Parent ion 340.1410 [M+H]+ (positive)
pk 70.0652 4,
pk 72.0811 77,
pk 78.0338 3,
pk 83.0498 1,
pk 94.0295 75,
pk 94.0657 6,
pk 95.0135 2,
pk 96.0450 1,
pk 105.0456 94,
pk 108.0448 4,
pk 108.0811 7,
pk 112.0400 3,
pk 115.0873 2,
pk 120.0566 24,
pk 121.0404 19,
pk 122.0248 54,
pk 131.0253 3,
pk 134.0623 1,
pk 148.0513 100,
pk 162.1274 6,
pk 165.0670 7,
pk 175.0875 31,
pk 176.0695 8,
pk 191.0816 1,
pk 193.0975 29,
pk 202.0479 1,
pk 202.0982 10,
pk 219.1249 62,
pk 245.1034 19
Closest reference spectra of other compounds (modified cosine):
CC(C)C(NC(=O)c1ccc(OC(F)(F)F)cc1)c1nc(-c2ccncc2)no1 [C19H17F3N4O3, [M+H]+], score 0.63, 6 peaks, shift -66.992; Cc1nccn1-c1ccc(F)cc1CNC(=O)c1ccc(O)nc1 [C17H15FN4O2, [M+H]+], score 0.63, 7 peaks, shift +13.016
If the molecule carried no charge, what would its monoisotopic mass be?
339.1331
Chemical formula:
C17H17N5O3
What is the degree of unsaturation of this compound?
12
What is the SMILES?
CC(C)C(NC(=O)c1ncccc1O)c1nc(-c2cccnc2)no1
Which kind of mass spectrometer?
Bruker timsTOF Pro 2
Collision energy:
40 eV
Collision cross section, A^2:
192.9
